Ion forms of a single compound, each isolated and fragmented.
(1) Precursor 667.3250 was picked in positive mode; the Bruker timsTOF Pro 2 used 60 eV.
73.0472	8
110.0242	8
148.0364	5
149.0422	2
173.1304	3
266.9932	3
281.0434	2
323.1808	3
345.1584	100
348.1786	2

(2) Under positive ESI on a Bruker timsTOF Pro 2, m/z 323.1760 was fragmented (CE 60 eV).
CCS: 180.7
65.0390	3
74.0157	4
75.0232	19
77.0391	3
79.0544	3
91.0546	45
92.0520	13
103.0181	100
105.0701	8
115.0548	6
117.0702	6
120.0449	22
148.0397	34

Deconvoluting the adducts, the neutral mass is 322.1679 from 667.3250 as [2M+Na]+; 322.1687 from 323.1760 as [M+H]+.
{"formula": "C20H22N2O2", "fragments": "from the [2M+Na]+ precursor, 345.1584 C20H22N2NaO2+", "smiles": "CC1(c2ccccc2)CCCN(C(=O)c2ccc(C(N)=O)cc2)C1"}
